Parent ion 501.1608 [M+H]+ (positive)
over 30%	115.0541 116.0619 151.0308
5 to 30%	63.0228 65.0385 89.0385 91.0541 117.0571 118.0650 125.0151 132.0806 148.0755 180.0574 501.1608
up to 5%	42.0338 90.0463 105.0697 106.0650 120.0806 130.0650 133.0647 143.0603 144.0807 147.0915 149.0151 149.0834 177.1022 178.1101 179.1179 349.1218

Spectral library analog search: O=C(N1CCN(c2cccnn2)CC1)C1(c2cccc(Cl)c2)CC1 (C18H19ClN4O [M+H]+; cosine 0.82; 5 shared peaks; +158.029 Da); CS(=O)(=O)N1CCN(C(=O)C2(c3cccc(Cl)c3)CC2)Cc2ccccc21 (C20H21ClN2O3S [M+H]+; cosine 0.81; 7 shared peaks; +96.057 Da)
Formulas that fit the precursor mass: C26H29ClN2O4S (-0.3 ppm), C17H31ClFN6O4PS (-0.5 ppm), C19H23ClF6N6O (+1.8 ppm), C14H33ClN4O11S (-4.0 ppm); 221 CHNOPSFCl formulas within 5 ppm
Assigned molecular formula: C26H29ClN2O4S
Any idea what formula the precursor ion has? C26H30ClN2O4S+
Which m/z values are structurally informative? 125.0151 = chlorobenzyl, 91.0541 = benzyl/tropylium
Based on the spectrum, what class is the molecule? Sulfanilides
Putative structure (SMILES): COc1ccc(S(=O)(=O)N(CCO)c2ccccc2CN(C)CC=Cc2ccc(Cl)cc2)cc1
What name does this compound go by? kn-93
MS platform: Orbitrap ID-X, MSn scans merged into one pseudo-MS2
Which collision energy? stepped or merged NCE 20/30/40/60
